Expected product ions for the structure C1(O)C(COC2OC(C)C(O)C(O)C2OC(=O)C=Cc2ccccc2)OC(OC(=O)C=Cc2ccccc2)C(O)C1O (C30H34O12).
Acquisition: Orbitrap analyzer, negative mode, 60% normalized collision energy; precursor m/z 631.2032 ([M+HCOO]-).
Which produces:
44.9978=16.1
59.0134=5.4
103.0549=12.3
147.0449=100.0
161.0607=8.8
